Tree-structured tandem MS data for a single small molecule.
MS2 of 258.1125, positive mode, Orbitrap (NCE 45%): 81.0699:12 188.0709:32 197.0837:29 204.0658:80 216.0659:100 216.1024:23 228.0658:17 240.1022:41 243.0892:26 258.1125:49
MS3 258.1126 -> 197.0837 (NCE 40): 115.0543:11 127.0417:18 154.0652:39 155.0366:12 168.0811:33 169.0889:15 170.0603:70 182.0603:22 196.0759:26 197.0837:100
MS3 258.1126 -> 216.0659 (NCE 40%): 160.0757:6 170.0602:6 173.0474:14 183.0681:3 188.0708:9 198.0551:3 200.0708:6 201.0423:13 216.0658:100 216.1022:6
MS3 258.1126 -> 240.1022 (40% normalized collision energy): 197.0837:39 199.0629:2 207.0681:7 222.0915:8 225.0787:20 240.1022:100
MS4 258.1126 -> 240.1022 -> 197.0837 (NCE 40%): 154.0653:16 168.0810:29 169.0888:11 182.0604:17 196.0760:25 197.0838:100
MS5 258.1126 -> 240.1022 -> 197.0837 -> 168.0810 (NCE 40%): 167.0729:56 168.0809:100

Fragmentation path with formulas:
C15H16NO3+ -(C2H5O2)-> C13H11NO+
C15H16NO3+ -(C3H6)-> C12H10NO3+
C15H16NO3+ -(H2O)-> C15H14NO2+ -(C2H3O)-> C13H11NO+ -(CHO)-> C12H10N+
ADDUCT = [M+H]+
FORMULA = C15H15NO3
CLASS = Quinolones and derivatives
SMILES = COc1ccc2[nH]c(=O)c3c(c2c1)OC(C)(C)C=C3
NAME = Haplamine
REPORTED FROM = Haplophyllum acutifolium, Haplophyllum villosum, Haplophyllum bucharicum
